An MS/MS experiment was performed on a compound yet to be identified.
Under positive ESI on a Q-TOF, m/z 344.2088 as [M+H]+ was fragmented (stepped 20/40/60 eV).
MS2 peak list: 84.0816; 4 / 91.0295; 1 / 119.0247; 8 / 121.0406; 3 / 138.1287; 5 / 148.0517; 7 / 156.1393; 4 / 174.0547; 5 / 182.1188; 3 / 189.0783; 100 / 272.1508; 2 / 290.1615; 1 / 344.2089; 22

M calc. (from [M+H]+): 344.2088 - 1.0073 = 343.2015 Da
Elemental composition C18H25N5O2 (+2.0 ppm, RDBE 9), picked from 29 formulas within 10 ppm.
Product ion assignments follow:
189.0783 C9H9N4O+, loss of C9H17NO
156.1393 C9H18NO+, loss of C9H8N4O
138.1287 C9H16N+, loss of C9H10N4O2
84.0816 C5H10N+, loss of C13H16N4O2; tetrahydropyridinium (piperidine type)
For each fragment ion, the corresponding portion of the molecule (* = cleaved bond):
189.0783 *C(=O)Nc1cnc2c(c1)c(C)nn2C
156.1393 *N1CCC(OC2CCC2)CC1
84.0816 *C1CCN(*)CC1
Identified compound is 4-cyclobutoxy-N-{1,3-dimethyl-1H-pyrazolo[3,4-b]pyridin-5-yl}piperidine-1-carboxamide; C18H25N5O2; Cc1nn(C)c2ncc(NC(=O)N3CCC(OC4CCC4)CC3)cc12
